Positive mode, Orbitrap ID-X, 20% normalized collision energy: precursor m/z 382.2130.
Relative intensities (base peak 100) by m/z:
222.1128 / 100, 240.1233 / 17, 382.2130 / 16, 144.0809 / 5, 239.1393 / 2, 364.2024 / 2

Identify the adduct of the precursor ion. [M+H]+. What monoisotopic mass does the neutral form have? 381.2052. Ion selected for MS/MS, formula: C22H28N3O3+. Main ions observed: 222.1128 C12H16NO3+; 144.0809 C10H10N+. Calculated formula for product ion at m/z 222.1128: C12H16NO3+. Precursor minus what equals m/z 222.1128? C10H12N2. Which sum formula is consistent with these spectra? C22H27N3O3. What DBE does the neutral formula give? 11. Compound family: Indoles and derivatives / Indoles. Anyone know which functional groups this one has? amide, methoxy, benzene ring, pyridine, indole. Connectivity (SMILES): COCCCn1c(C)cc(C)c(C(=O)NCCc2c[nH]c3ccccc23)c1=O.
